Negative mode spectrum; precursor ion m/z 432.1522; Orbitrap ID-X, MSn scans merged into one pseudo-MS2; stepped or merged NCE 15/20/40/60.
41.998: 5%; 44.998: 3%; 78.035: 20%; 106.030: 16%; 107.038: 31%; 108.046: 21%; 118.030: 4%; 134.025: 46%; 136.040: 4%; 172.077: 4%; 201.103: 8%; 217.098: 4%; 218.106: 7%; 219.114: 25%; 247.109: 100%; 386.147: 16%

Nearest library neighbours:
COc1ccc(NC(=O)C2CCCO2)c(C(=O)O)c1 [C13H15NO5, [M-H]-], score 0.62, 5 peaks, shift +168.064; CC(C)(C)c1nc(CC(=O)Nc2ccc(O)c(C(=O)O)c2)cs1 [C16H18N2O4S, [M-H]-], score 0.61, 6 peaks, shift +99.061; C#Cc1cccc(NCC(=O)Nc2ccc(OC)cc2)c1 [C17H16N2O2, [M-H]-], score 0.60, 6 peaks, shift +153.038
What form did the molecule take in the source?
[M+HCOO]-
Which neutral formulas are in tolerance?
C18H21N5O5 (-0.7 ppm), C10H23ClFN9O4 (-1.4 ppm), C11H27ClN7O4P (-2.8 ppm); 45 CHNOPSFCl formulas within 5 ppm
Identify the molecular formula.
C18H21N5O5
Identify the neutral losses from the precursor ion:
CH2O2 (formic acid from the adduct) to 386.147
Identify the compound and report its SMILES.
Cc1noc(CNC(=O)N2CCC(C(=O)Nc3ccc4c(c3)OCO4)CC2)n1
